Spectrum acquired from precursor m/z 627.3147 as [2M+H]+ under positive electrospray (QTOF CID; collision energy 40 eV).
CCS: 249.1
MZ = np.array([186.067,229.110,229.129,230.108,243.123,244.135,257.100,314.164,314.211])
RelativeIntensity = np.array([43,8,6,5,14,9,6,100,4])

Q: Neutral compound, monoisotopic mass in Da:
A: 313.1539
Q: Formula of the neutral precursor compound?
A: C16H19N5O2
Q: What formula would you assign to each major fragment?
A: 243.123 C13H15N4O+; 229.110 C12H13N4O+; 186.067 C10H8N3O+
Q: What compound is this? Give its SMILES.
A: CC1C(=O)N(C)CCN1C(=O)c1ccc(-c2ncn(C)n2)cc1
Q: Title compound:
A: 1,3-dimethyl-4-[4-(1-methyl-1H-1,2,4-triazol-3-yl)benzoyl]piperazin-2-one
